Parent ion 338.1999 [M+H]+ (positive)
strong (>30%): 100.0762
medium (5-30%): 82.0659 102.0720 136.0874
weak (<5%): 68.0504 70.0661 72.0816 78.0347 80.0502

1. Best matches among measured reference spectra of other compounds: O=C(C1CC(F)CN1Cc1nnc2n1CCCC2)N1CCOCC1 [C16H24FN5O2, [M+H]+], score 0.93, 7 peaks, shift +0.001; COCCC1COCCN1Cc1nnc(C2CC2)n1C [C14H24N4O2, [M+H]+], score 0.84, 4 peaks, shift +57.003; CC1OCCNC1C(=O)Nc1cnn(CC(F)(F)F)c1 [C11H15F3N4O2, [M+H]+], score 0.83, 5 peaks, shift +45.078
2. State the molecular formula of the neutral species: C16H24FN5O2
3. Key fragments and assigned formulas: 136.0874 C7H10N3+; 102.0720 C5H9FN+; 100.0762 C5H10NO+; 82.0659 C5H8N+; 70.0661 C4H8N+
4. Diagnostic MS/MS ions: 100.0762 = methylene-morpholinium, 70.0661 = pyrrolinium (proline/pyrrolidine immonium)
5. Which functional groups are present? amide, tertiary amine, morpholine, pyrrolidine
6. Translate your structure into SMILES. Cc1nnc(CN2CC(F)CC2C(=O)N2CCOCC2)n1C1CC1
7. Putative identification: 4-[(2S,4R)-1-[(4-cyclopropyl-5-methyl-4H-1,2,4-triazol-3-yl)methyl]-4-fluoropyrrolidine-2-carbonyl]morpholine
8. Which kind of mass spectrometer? Bruker timsTOF Pro 2
9. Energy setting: 60 eV
